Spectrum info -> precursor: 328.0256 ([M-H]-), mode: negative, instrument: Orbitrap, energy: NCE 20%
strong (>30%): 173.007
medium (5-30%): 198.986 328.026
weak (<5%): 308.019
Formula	C14H10F3NO3S
Smiles	O=C(CS(=O)(=O)c1ccc(F)cc1)Nc1ccc(F)cc1F
